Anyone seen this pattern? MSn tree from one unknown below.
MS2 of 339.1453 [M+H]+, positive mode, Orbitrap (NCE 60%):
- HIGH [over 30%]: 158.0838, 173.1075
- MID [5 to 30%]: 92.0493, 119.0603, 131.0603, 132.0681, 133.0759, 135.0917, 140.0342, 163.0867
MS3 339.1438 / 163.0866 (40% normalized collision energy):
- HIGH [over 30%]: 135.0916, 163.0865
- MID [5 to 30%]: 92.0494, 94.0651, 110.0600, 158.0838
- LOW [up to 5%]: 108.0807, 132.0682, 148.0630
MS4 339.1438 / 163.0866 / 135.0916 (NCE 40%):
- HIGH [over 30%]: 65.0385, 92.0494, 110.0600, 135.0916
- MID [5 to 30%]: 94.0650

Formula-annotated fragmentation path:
C18H19N4O3+, minus C9H8N2O2 gives C9H11N2O+, minus CO gives C8H11N2+
{"formula": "C18H18N4O3", "smiles": "CC(C)C(NC(=O)c1ccc(C(=O)O)cn1)c1nc2ccccc2[nH]1"}
